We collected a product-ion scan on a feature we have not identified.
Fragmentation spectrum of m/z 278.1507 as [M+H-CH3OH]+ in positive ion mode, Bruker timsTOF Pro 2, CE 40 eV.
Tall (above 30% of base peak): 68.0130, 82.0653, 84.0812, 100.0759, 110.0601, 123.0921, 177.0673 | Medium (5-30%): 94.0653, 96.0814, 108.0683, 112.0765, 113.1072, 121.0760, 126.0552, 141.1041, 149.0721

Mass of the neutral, [M+H-CH3OH]+ basis: 278.1507 + 31.0189 = 309.1696 Da
Got 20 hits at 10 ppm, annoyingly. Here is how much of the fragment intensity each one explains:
C12H24FN3O5 -1.2 ppm, 98%
C15H23N3O4 +2.5 ppm, 100%
C10H24ClN7O2 +5.3 ppm, 95%
C9H24N7O3P +5.9 ppm, 96%
Tied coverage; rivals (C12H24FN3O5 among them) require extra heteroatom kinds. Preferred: C15H23N3O4, +2.5 ppm, RDBE 6.
Annotated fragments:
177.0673 C9H9N2O2+, loss of C5H11NO
123.0921 C7H11N2+, loss of C7H9NO3
110.0601 C6H8NO+, loss of C8H12N2O2
100.0759 C5H10NO+, loss of C9H10N2O2
84.0812 C5H10N+, loss of C9H10N2O3
82.0653 C5H8N+, loss of C9H12N2O3
68.0130 C3H2NO+, loss of C11H18N2O2
The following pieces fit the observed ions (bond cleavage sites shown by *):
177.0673 *CCN(*)C(=O)c1cc(C(C)C)no1
110.0601 *c1cc(C(C)C)no1
68.0130 *c1cc(*)on1
Assigned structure CNC(=O)C1(COC)CCCN1C(=O)c1cc(C(C)C)no1; molecular formula C15H23N3O4.
Chiral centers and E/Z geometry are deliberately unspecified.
